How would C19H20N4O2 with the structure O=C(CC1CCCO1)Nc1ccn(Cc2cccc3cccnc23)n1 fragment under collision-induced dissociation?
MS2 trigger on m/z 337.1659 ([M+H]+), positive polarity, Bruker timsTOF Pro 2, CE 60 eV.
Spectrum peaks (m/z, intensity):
data <- data.frame(peak_mz = c(115.0544, 116.0497, 141.0575, 142.0654),
  intensity = c(18, 8, 17, 100),
  ion = c(NA, NA, "C10H7N+", "C10H8N+"))
CCS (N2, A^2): 180.1
